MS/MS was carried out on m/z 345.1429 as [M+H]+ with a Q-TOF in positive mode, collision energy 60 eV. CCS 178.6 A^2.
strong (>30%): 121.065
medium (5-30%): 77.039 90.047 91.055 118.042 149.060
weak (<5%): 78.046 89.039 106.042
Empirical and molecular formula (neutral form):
C16H19F3N2O3
Best-matching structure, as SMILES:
COC(=O)c1ccc(CN2CCCC2C(=O)NCC(F)(F)F)cc1
